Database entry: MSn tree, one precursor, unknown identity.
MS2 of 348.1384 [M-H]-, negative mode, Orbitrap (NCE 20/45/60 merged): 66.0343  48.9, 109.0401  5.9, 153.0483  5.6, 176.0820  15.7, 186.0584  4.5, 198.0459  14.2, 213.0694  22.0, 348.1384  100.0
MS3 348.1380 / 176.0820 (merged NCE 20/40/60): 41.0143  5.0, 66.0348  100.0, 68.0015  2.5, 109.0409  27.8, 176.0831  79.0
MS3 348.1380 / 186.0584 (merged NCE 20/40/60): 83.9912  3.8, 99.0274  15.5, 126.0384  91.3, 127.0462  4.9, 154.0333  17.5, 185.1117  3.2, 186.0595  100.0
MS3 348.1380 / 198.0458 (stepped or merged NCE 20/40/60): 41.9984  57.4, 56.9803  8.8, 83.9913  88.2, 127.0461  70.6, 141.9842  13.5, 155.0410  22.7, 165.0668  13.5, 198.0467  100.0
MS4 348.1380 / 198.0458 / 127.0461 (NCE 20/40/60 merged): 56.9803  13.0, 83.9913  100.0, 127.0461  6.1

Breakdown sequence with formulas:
C17H22N3O3S-, minus C9H10N2O gives C8H12NO2S-
C17H22N3O3S-, minus C9H12NO gives C8H10N2O2S-
1. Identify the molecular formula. C17H23N3O3S
2. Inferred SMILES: COC(=O)c1nc(NC(=O)CCCn2cccc2)sc1CC(C)C
